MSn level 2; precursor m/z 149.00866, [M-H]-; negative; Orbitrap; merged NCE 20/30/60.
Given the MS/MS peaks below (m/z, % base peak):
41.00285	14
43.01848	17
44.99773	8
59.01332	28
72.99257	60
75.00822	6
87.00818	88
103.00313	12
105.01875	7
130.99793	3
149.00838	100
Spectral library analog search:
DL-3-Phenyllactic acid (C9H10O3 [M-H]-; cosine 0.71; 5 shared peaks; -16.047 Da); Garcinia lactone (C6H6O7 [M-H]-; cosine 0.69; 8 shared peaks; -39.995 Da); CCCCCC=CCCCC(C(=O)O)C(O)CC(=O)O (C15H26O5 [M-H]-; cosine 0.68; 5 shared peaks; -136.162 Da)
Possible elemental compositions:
C4H6O6 (-3.3 ppm)
Provide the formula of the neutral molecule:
C4H6O6
Observed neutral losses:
CO2 (carbon dioxide) to 105.01875; CH2O2 (formic acid (or H2O + CO)) to 103.00313
Best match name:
Tartaric acid
Proposed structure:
O=C(O)C(O)C(O)C(=O)O
List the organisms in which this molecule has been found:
Punica granatum, Vitis vinifera, Tamarindus indica, among others
